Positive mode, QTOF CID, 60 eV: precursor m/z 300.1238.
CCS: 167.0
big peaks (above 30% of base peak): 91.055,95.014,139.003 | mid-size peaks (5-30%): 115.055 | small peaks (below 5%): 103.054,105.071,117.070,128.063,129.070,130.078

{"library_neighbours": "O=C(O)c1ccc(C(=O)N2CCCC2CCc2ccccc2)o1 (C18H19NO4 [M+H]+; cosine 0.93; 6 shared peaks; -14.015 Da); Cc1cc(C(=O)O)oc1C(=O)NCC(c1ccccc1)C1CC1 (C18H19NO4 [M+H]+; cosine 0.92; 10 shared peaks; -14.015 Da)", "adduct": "[M+H]+", "formula": "C17H17NO4", "fragments": "139.003 C6H3O4+, 117.070 C9H9+, 115.055 C9H7+, 95.014 C5H3O2+, 91.055 C7H7+", "groups": "carboxylic acid, amide, benzene ring, pyrrolidine, furan", "smiles": "O=C(O)c1ccc(C(=O)N2CCCC2Cc2ccccc2)o1"}
